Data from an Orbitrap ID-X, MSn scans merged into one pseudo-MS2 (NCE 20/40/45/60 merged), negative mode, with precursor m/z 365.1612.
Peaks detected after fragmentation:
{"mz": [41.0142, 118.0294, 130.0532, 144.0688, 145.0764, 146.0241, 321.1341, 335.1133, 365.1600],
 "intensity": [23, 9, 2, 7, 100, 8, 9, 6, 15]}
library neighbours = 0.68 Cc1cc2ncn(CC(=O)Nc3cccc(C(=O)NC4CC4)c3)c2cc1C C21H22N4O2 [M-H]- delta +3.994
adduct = [M-H]-
formula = C20H22N4O3
groups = methoxy; aniline nitrogen; benzene ring
smiles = c1(C)cc(C)cc(Nc2nc(=O)c(Cc3ccc(OC)c(OC)c3)n[nH]2)c1
